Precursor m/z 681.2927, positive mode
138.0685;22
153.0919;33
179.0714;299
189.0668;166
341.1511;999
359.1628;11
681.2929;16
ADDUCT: [2M+H]+
FORMULA: C19H20N2O4
FRAGMENTS: 341.1511 C19H21N2O4+; 189.0668 C10H9N2O2+; 179.0714 C10H11O3+
SMILES: COc1cc(C)c(C(=O)Nc2ccc3c(c2)C(=O)NCC3)cc1OC
INSTRUMENT: Bruker timsTOF Pro 2
COLLISION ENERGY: 20/40/60 eV combined
CCS: 260.8
